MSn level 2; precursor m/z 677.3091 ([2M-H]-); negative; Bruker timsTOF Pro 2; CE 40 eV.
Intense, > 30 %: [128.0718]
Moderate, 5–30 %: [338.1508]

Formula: C19H21N3O3
Smiles: O=C(O)C1CCN(C(=O)NCc2cccc(-c3ccccn3)c2)CC1
